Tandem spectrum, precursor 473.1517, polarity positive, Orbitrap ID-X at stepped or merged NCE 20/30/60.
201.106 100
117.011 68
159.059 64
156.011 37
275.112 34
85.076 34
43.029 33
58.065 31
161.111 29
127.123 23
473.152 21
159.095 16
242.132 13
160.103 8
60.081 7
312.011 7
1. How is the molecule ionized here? [M+H]+
2. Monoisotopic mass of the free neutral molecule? 472.1450
3. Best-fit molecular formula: C19H28N4O6S2
4. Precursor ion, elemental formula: C19H29N4O6S2+
5. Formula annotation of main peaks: 201.106 C9H17N2OS+; 159.059 C6H11N2OS+; 117.011 C3H5N2OS+
6. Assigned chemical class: Beta lactams
7. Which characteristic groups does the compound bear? carboxylic acid; ester; amide; lactam; thioether
8. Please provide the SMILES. CC(=O)OCC1=C(C(=O)O)N2C(=O)C(NC(=O)CSC(=NC(C)C)NC(C)C)C2SC1
9. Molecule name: Cefathiamidine
